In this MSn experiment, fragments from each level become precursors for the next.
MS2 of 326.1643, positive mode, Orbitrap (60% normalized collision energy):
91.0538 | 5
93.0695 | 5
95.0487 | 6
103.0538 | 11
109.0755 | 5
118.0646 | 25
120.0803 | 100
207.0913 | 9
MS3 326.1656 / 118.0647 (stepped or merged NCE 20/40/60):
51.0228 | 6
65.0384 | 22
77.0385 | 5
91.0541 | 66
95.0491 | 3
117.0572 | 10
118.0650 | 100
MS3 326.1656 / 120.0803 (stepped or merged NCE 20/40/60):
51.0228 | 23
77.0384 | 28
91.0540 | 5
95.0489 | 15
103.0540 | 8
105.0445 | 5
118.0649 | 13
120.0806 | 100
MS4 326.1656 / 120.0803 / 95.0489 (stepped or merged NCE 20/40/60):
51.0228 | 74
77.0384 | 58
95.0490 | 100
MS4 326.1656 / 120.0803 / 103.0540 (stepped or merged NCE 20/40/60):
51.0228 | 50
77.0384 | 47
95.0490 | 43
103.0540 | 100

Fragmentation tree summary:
C22H20N3+, minus C14H12N2 gives C8H8N+
C22H20N3+, minus C14H10N2 gives C8H10N+, minus H3N gives C8H7+
ADDUCT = [M+H]+
FORMULA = C22H19N3
SMILES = C(#N)c1ccc(C2N(c3ccccc3)CCN2c2ccccc2)cc1
